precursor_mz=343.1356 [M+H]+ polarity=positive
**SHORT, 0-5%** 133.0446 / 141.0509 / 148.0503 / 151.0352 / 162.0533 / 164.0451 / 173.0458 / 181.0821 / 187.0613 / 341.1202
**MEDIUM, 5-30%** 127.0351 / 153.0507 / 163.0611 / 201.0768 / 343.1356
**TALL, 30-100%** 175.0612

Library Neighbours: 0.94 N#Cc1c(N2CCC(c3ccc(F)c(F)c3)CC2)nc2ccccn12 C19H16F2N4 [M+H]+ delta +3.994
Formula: C18H16F2N4O
Fragments: 201.0768 C10H9N4O+; 175.0612 C8H7N4O+; 153.0507 C9H7F2+
Groups: benzene ring, pyridine, piperidine, pyrimidine, aryl fluoride
Smiles: C1CN(c2nccc3c(=O)[nH]cnc23)CCC1c1ccc(F)c(F)c1
Instrument: Orbitrap ID-X
Collision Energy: NCE 45
